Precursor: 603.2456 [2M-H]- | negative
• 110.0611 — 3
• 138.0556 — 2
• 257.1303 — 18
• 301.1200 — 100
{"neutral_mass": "302.1267", "formula": "C16H18N2O4", "precursor_ion": "C32H35N4O8-", "fragments": "301.1200 C16H17N2O4-, 257.1303 C15H17N2O2-", "smiles": "Cc1ccc(N2CCC(NC(=O)C3CC3C(=O)O)C2=O)cc1", "instrument": "Bruker timsTOF Pro 2", "collision_energy": "40 eV", "ccs": "237.2"}
